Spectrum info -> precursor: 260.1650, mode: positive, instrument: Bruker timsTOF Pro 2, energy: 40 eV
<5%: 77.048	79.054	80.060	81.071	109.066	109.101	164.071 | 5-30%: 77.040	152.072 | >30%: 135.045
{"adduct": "[M+H-CH3OH]+", "formula": "C17H25NO3", "groups": "amide; methoxy; furan", "smiles": "COC1CCC(C)(CNC(=O)c2occ3c2CCC3)CC1", "name": "N-[(4-methoxy-1-methylcyclohexyl)methyl]-4H,5H,6H-cyclopenta[c]furan-1-carboxamide"}
